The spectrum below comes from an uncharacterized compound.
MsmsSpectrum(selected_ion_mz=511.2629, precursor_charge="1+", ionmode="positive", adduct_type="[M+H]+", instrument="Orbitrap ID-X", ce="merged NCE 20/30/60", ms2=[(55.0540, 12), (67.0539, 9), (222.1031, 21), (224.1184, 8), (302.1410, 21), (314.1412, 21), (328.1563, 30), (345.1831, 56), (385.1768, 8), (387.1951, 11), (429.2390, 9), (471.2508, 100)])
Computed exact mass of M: 510.2555
Which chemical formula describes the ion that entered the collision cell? C27H33F2N6O2+
Which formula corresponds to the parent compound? C27H32F2N6O2
Groups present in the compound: amide, aniline nitrogen, benzene ring, pyrazole
Structure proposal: CC(=O)N1CCc2c(c(N3CCCc4cc(-c5cnn(C)c5)c(C(F)F)cc43)nn2C2CCOCC2)C1
